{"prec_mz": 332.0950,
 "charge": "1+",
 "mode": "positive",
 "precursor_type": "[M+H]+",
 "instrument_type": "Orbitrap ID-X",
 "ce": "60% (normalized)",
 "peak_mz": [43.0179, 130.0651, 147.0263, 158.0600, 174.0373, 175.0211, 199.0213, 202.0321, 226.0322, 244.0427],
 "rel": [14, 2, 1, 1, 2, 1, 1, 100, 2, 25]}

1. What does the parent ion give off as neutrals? C4H8O2 (C4H8O2) to 244.0427
2. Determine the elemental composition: C17H17NO4S
3. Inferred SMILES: CCOC(=O)c1c(NC(C)=O)sc(C(C)=O)c1-c1ccccc1
4. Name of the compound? ethyl 5-acetyl-2-(acetylamino)-4-phenylthiophene-3-carboxylate
